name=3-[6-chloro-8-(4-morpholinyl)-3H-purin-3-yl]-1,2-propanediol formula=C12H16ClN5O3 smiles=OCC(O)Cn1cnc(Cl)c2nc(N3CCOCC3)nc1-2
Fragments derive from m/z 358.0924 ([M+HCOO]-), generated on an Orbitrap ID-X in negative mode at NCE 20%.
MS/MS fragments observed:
ProductMz	Relative
44.9981	1.000
238.0501	0.361
252.0657	0.040
282.0761	0.295
358.0929	0.037
